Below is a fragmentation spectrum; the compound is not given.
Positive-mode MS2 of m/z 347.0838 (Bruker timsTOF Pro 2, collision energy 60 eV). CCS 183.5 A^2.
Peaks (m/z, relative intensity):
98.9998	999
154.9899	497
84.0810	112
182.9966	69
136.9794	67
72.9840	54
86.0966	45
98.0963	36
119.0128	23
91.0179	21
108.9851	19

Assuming [M+H]+, what neutral mass results? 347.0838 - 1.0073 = 346.0765 Da.
Accurate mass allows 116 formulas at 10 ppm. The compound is C14H19ClN2O4S (+3.2 ppm, 6 rings plus double bonds).
Consistent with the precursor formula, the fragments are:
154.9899 C7H4ClO2+, loss of C7H16N2O2S
136.9794 C7H2ClO+, loss of C7H18N2O3S
98.0963 C6H12N+, loss of C8H8ClNO4S
86.0966 C5H12N+, loss of C9H8ClNO4S
84.0810 C5H10N+, loss of C9H10ClNO4S
Putative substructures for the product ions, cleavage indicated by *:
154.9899 *OC(=O)c1ccc(*)cc1Cl
136.9794 *C(=O)c1ccc(*)cc1Cl
98.0963 *CCN1CCCC1
86.0966 *CN1CCCC1
The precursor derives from methyl 2-chloro-4-{[2-(pyrrolidin-1-yl)ethyl]sulfamoyl}benzoate (C14H19ClN2O4S), SMILES COC(=O)c1ccc(S(=O)(=O)NCCN2CCCC2)cc1Cl.
